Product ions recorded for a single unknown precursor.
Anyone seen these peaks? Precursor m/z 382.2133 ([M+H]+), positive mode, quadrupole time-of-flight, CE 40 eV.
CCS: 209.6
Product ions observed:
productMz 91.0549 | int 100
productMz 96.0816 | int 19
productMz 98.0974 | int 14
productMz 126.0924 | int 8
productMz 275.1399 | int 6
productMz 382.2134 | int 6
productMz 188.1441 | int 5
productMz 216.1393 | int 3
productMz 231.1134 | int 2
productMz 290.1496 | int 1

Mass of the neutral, [M+H]+ basis: 382.2133 - 1.0073 = 381.2060 Da
51 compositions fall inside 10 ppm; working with C22H27N3O3 (+2.1 ppm; RDBE 11).
Can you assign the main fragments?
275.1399 C15H19N2O3+, loss of C7H9N
216.1393 C14H18NO+, loss of C8H10N2O2
188.1441 C13H18N+, loss of C9H10N2O3
126.0924 C7H12NO+, loss of C15H16N2O2
98.0974 C6H12N+, loss of C16H16N2O3
96.0816 C6H10N+, loss of C16H18N2O3
91.0549 C7H7+, loss of C15H21N3O3; benzyl/tropylium
Annotation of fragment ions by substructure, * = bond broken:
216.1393 *C(=O)C1(C)CCN(Cc2ccccc2)CC1
188.1441 *C1(C)CCN(Cc2ccccc2)CC1
126.0924 *C(=O)C1(C)CCN(*)CC1
98.0974 *N1CCC(*)(C)CC1
Structure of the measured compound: 1-benzyl-N-[4-(carbamoylmethoxy)phenyl]-4-methylpiperidine-4-carboxamide, C22H27N3O3, CC1(C(=O)Nc2ccc(OCC(N)=O)cc2)CCN(Cc2ccccc2)CC1.
